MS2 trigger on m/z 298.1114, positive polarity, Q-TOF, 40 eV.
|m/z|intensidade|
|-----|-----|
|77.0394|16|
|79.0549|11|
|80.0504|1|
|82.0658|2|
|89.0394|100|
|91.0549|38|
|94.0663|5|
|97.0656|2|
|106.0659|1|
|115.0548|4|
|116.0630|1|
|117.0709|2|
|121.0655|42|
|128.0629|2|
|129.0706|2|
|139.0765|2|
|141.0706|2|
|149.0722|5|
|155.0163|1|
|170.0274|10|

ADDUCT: [M+H]+
FORMULA: C14H19NO4S
SMILES: COCc1cccc(S(=O)(=O)N2CC3C(CO)C3C2)c1
